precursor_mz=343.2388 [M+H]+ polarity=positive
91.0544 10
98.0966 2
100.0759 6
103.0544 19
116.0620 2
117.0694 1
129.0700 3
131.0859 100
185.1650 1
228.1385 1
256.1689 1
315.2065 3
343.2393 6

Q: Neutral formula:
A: C21H30N2O2
Q: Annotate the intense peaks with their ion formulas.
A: 315.2065 C19H27N2O2+; 131.0859 C10H11+; 103.0544 C8H7+; 100.0759 C5H10NO+; 91.0544 C7H7+
Q: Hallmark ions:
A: 100.0759 = methylene-morpholinium
Q: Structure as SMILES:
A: O=C(N1CCCC(CN2CCOCC2)C1)C1(c2ccccc2)CCC1
Q: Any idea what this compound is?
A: 4-{[(3S)-1-(1-phenylcyclobutanecarbonyl)piperidin-3-yl]methyl}morpholine
Q: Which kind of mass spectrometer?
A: Bruker timsTOF Pro 2
Q: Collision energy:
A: 40 eV
Q: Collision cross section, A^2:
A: 178.4
